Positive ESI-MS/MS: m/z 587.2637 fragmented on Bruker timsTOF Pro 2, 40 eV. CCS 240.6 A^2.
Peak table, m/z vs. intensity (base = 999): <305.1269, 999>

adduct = [2M+Na]+
neutral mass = 282.1368
formula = C17H18N2O2
fragments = 305.1269 C17H18N2NaO2+
